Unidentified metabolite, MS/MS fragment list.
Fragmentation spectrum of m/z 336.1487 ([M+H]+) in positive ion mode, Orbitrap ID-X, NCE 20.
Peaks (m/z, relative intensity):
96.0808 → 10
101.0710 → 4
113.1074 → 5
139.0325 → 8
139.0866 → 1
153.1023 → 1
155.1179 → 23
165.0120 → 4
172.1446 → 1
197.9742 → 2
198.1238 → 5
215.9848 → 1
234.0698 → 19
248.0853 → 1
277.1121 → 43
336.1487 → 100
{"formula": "C15H21N5O2S", "smiles": "CNC(=O)CN1CCC(NC(=O)c2sc3nccn3c2C)CC1", "name": "3-methyl-N-{1-[(methylcarbamoyl)methyl]piperidin-4-yl}imidazo[2,1-b][1,3]thiazole-2-carboxamide"}
